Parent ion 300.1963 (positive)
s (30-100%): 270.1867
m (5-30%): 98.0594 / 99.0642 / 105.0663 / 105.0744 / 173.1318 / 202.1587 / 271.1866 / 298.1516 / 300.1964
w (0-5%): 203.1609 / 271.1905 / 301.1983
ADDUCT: [M+H-H2O]+
NEUTRAL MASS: 317.1991
FORMULA: C19H27NO3
FRAGMENTS: 270.1867 C18H24NO+; 202.1587 C14H20N+; 98.0594 C5H8NO+
GROUPS: amide; alcohol; benzene ring
SMILES: c1c(C)cccc1C1(CNC(=O)C2(O)CCOCC2)CCCC1
INSTRUMENT: Bruker timsTOF Pro 2
COLLISION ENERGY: 20 eV
CCS: 171.2
